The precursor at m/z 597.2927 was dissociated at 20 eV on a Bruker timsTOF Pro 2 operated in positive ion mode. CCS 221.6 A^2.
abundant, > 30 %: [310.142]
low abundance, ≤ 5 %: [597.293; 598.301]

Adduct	[2M+Na]+
Neutral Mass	287.1521
Formula	C17H21NO3
